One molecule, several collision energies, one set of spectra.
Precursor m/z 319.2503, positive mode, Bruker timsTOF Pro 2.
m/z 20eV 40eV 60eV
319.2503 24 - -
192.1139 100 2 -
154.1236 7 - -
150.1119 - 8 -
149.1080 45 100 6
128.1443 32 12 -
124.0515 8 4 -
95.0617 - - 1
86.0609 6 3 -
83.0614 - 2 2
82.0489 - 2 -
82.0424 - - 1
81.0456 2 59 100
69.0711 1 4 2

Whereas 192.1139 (C10H14N3O+) is the most intense fragment under gentle conditions, 81.0456 (C4H5N2+) prevails under harsh ones.
- How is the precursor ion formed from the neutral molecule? [M+H]+
- Can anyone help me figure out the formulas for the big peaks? 192.1139 C10H14N3O+; 149.1080 C9H13N2+; 128.1443 C8H18N+; 81.0456 C4H5N2+
- Predicted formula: C18H30N4O
- Enter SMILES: CC(C)N(CC1CCC1)C(=O)NCc1ccn(C2CCCC2)n1
